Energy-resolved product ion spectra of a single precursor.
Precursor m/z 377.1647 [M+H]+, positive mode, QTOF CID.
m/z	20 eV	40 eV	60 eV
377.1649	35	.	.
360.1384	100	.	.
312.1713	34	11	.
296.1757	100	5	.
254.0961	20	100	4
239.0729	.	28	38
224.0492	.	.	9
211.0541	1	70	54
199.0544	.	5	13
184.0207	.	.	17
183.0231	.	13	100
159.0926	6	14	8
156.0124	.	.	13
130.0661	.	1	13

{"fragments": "360.1384 C18H22N3O3S+; 296.1757 C18H22N3O+; 254.0961 C11H16N3O2S+; 159.0926 C10H11N2+; 156.0124 C6H6NO2S+; 130.0661 C9H8N+", "formula": "C18H24N4O3S", "smiles": "NS(=O)(=O)c1ccc(N2CCN(Cc3noc4c3CCCC4)CC2)cc1"}
